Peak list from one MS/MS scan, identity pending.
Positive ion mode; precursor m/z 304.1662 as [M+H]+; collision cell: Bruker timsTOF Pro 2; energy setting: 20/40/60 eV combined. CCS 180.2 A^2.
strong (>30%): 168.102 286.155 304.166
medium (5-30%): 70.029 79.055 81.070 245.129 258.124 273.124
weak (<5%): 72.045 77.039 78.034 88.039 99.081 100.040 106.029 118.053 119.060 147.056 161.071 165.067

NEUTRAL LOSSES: H2O (water) to 286.155; CH5N (methylamine) to 273.124
FORMULA: C16H21N3O3
SMILES: CNC(=O)c1ccc(C(=O)N2CCOC(C3CCC3)C2)cn1
